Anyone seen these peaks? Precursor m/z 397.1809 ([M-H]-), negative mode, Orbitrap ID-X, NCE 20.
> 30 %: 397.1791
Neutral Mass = 398.1882
Formula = C27H26O3
